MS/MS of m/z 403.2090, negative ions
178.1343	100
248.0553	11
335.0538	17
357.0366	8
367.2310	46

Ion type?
[M+Cl]-
State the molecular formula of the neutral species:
C19H30F2N4O
Formula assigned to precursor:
C19H30ClF2N4O-
What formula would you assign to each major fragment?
367.2310 C19H29F2N4O-
What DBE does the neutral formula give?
6
Proposed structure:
Cc1cn(C2CCCCC2)nc1NC(=O)NC(C)C1CCC(F)(F)CC1
MS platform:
Orbitrap ID-X
Energy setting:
30% (normalized)
